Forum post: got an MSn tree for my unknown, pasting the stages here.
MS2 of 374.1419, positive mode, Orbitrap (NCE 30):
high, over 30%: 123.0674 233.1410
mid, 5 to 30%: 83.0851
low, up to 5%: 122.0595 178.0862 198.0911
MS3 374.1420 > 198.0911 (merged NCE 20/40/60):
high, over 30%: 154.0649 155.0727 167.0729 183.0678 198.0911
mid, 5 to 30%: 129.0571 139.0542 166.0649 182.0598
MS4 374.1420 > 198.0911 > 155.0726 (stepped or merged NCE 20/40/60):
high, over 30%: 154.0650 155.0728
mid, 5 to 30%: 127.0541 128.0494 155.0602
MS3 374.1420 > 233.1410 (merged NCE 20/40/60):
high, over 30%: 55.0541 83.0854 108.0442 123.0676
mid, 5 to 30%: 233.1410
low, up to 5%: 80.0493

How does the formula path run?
C20H24NO4S+ -(C7H12O3S)-> C13H12NO+ -(C2H3O)-> C11H9N+
C20H24NO4S+ -(C6H5O2S)-> C14H19NO2+
Q: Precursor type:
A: [M+H]+
Q: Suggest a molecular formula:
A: C20H23NO4S
Q: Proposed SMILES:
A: COc1ccc(N(C(=O)C2CCCCC2)S(=O)(=O)c2ccccc2)cc1
